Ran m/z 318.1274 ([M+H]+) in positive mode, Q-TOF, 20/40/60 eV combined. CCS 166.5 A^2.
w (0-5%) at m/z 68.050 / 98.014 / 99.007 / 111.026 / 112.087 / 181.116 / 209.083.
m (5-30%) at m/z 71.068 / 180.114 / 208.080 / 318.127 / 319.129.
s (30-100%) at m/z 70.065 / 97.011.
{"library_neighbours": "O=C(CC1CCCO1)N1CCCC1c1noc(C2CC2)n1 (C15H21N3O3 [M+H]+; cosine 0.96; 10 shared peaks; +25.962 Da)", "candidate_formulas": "C16H19N3O2S (+1.0 ppm), C9H19N9S2 (-1.1 ppm), C17H20NO3P (+6.4 ppm); 48 CHNOPSFCl formulas within 10 ppm", "formula": "C16H19N3O2S", "fragments": "208.080 C11H14NOS+, 180.114 C9H14N3O+, 97.011 C5H5S+, 70.065 C4H8N+", "diagnostic_ions": "70.065 = pyrrolinium (proline/pyrrolidine immonium)", "groups": "amide, pyrrolidine, thiophene", "smiles": "O=C(CCc1cccs1)N1CCCC1c1noc(C2CC2)n1"}
